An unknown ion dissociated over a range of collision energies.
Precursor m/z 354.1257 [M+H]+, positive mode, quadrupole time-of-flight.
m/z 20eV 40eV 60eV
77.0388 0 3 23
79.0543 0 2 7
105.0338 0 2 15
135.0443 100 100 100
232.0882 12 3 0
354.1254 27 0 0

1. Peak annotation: 232.0882 C12H11FN3O+; 135.0443 C8H7O2+; 105.0338 C7H5O+; 77.0388 C6H5+
2. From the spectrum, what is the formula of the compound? C19H16FN3O3
3. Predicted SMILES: Cc1ccc(-n2ccnc(NCc3ccc4c(c3)OCO4)c2=O)cc1F
